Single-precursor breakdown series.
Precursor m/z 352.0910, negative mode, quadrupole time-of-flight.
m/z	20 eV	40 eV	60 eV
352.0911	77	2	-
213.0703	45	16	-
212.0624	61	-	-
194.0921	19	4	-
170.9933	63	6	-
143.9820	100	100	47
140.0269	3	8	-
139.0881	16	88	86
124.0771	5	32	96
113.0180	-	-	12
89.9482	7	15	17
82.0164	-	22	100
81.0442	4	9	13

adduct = [M-H]-
fragments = 213.0703 C9H13N2O2S-; 143.9820 C4H4N2S2-; 139.0881 C7H11N2O-; 124.0771 C7H10NO-; 113.0180 C4H5N2S-; 81.0442 C4H5N2-
formula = C14H19N5O2S2
smiles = CC(C)(C)c1cc(NC(=O)CSc2nnc(NC3CC3)s2)on1
name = N-(3-tert-butyl-1,2-oxazol-5-yl)-2-{[5-(cyclopropylamino)-1,3,4-thiadiazol-2-yl]sulfanyl}acetamide
